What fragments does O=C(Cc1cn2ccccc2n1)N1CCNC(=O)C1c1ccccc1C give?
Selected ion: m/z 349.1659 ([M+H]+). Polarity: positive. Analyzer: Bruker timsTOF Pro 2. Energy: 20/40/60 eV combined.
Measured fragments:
78.0350 26
103.0553 22
105.0458 127
131.0615 715
158.0725 48
159.0564 323
163.1238 30
191.1189 33
199.0988 32
201.1142 67
202.0996 107
349.1668 999
CCS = 182.7
